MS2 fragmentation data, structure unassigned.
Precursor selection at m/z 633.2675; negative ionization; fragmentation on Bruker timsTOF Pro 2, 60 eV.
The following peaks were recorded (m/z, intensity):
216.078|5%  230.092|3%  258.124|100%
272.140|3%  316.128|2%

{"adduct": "[2M-H]-", "neutral_mass": "317.1376", "precursor_ion": "C32H37N6O8-", "fragments": "272.140 C15H18N3O2-, 258.124 C14H16N3O2-, 216.078 C11H10N3O2-", "formula": "C16H19N3O4", "rdbe": "9", "groups": "carboxylic acid; amide; benzene ring; pyrazole", "smiles": "Cc1cc(NC(=O)c2cccc(OCC(=O)O)c2)nn1C(C)C"}
